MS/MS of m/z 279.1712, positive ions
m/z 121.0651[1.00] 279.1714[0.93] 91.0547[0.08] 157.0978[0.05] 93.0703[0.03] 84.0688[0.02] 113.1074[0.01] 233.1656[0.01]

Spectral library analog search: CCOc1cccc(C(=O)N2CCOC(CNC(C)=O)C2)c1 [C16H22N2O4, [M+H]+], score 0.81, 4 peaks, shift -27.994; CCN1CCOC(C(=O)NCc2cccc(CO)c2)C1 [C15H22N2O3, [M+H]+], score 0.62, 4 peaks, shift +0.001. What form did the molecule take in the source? [M+H]+. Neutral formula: C15H22N2O3. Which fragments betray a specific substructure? 91.0547 = benzyl/tropylium. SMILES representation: COc1ccccc1CN1CCN(C(C)C(=O)O)CC1. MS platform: Bruker timsTOF Pro 2. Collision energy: 20 eV. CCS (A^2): 162.3.
